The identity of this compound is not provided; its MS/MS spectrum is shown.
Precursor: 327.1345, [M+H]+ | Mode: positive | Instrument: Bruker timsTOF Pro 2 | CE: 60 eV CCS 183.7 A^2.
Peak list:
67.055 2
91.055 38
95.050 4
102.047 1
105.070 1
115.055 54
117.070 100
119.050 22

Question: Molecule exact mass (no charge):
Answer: 326.1267
Question: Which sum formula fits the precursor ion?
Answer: C18H19N2O4+
Question: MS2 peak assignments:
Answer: 95.050 C6H7O+; 91.055 C7H7+
Question: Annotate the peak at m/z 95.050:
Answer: C6H7O+
Question: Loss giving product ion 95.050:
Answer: C12H12N2O3
Question: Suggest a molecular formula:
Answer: C18H18N2O4
Question: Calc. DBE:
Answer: 11
Question: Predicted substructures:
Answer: imide; carbamate; benzene ring
Question: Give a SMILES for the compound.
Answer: Cc1ccc(-c2cnc(CN3C(=O)OC4(CCCC4)C3=O)o2)cc1
